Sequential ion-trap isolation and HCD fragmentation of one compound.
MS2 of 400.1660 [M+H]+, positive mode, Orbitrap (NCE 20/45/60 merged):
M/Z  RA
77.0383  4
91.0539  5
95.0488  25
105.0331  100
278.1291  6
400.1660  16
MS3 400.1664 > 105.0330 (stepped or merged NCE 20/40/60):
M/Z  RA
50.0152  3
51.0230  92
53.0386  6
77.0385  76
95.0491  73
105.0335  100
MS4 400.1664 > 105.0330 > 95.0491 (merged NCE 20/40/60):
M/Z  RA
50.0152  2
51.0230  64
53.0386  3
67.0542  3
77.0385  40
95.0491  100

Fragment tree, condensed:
C24H22N3O3+ -(C17H17N3O2)-> C7H5O+
1. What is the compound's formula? C24H21N3O3
2. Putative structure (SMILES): O=C(O)c1ccc2c(c1)nc(NC(=O)c1ccccc1)n2CCCc1ccccc1
